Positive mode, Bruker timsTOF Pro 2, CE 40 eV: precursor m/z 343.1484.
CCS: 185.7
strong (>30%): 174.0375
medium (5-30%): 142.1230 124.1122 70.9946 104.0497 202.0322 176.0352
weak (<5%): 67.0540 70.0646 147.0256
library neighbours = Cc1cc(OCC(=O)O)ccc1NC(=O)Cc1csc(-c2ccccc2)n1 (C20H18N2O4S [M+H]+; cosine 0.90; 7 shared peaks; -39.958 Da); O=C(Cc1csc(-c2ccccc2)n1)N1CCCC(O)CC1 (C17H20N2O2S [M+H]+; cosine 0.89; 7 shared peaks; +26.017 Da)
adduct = [M+H]+
neutral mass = 342.1402
formula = C19H22N2O2S
smiles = O=C(Cc1csc(-c2ccccc2)n1)N(CC1CC(O)C1)C1CC1
name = N-cyclopropyl-N-[(3-hydroxycyclobutyl)methyl]-2-(2-phenyl-1,3-thiazol-4-yl)acetamide
